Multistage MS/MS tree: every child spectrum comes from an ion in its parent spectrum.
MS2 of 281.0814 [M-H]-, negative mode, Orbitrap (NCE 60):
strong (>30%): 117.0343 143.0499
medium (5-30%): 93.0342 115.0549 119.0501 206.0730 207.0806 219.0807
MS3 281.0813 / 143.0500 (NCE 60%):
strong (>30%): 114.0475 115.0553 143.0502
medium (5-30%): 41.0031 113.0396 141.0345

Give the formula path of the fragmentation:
C17H13O4-, minus C7H6O3 gives C10H7O-
1. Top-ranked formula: C17H14O4
2. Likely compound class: Phenols / 1-hydroxy-2-unsubstituted benzenoids
3. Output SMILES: C1(Cc2ccccc2)=C(O)C(c2ccc(O)cc2)OC1=O
